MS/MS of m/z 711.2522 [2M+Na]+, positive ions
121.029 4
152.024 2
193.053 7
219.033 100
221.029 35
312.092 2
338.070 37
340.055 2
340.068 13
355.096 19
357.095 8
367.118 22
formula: C17H20N4O2S
groups: amide, thioether, benzene ring, pyrazole
smiles: c1(NC(=O)C2CSCN2C(=O)c2cc(C)nn2C)ccc(C)cc1
instrument: Bruker timsTOF Pro 2
collision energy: 60 eV
ccs: 262.6
